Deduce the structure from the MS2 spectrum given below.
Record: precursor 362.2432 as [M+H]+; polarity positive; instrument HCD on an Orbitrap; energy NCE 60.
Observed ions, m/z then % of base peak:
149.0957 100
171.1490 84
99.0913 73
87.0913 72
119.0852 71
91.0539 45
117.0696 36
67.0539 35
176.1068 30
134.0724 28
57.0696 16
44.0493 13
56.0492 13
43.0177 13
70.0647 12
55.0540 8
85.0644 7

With [M+H]+ as the ion type, we get M = 362.2432 - 1.0073 = 361.2359.
Only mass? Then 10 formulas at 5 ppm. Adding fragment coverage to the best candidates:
C14H32N7O2P +1.1 ppm, 90%
C20H31N3O3 -1.7 ppm, 100%
C13H28FN9O2 +2.6 ppm, 90%
C13H31N9OS -3.6 ppm, 90%
Chosen: C20H31N3O3. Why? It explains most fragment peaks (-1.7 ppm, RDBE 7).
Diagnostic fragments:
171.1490 C9H19N2O+, loss of C11H13NO2
149.0957 C10H13O+, loss of C10H19N3O2
119.0852 C9H11+, loss of C11H21N3O3
99.0913 C5H11N2+, loss of C15H21NO3
87.0913 C4H11N2+, loss of C16H21NO3
Fragment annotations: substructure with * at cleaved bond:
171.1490 *N1CCN(C2CCOCC2)CC1
149.0957 *C(C)c1cc(C)ccc1OC
119.0852 *c1ccc(C)cc1C(*)C
87.0913 *N1CCN(*)CC1
Candidate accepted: COc1ccc(C)cc1C(C)NC(=O)N1CCN(C2CCOCC2)CC1, C20H31N3O3.
